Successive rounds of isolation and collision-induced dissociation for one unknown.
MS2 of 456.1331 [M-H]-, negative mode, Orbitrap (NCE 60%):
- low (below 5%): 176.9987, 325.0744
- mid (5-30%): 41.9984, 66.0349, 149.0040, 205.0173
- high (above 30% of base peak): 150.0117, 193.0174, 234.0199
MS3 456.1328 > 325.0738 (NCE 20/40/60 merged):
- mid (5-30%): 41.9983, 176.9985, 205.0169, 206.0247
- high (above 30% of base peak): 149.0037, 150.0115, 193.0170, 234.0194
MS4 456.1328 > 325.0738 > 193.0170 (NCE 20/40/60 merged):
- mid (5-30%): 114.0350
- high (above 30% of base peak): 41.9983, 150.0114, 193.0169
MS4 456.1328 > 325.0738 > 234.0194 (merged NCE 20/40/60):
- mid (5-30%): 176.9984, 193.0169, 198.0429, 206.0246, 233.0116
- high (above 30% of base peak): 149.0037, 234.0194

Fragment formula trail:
C23H23ClN3O5- -(C5H9NO3)-> C18H14ClN2O2- -(C9H8O)-> C9H6ClN2O-
C23H23ClN3O5- -(C5H9NO3)-> C18H14ClN2O2- -(C7H7)-> C11H7ClN2O2-
Q: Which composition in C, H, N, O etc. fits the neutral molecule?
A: C23H24ClN3O5
Q: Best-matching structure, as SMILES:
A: O=C(NC(Cc1ccccc1)C(O)C(=O)N1CC(O)C(O)C1)c1cc2cc(Cl)ccc2[nH]1
Q: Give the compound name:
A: Ingliforib
